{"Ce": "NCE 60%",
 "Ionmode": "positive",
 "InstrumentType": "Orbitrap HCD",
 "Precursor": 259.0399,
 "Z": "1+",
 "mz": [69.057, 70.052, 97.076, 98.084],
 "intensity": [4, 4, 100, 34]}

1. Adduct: [M+H]+
2. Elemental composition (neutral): C11H12Cl2N2O
3. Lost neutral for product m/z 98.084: C6H3Cl2O
4. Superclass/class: Benzenoids > Benzene and substituted derivatives > Halobenzenes
5. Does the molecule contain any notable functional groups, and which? benzene ring, aryl chloride
6. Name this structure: Lofexidine
7. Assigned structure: CC(Oc1c(Cl)cccc1Cl)C1=NCCN1
